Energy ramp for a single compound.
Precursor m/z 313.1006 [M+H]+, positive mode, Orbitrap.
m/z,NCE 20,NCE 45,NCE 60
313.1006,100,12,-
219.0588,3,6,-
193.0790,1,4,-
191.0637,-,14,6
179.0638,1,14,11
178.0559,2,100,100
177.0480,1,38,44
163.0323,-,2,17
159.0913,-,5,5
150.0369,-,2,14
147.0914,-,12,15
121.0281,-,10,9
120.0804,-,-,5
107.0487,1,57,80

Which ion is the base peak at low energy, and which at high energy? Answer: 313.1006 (C17H17N2O2S+) and 178.0559 (C9H10N2S+), respectively.
fragments: 191.0637 C10H11N2S+; 179.0638 C9H11N2S+; 178.0559 C9H10N2S+; 177.0480 C9H9N2S+; 163.0323 C8H7N2S+; 147.0914 C9H11N2+; 121.0281 C7H5O2+; 107.0487 C7H7O+
formula: C17H16N2O2S
smiles: Cc1cc2nc(SCC(=O)c3ccc(O)cc3)[nH]c2cc1C
name: 2-[(5,6-dimethyl-1H-benzimidazol-2-yl)sulfanyl]-1-(4-hydroxyphenyl)ethanone
